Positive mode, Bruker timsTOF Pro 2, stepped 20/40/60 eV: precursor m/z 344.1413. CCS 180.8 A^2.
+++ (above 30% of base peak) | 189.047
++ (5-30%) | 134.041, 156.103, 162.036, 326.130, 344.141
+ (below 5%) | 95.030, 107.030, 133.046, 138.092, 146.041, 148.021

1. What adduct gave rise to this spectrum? [M+H]+
2. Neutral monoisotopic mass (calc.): 343.1332
3. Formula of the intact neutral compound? C18H18FN3O3
4. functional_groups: carboxylic acid; amide; benzene ring; piperidine; pyrazole; aryl fluoride
5. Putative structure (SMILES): O=C(O)C1CC12CCN(C(=O)c1c[nH]nc1-c1ccc(F)cc1)CC2
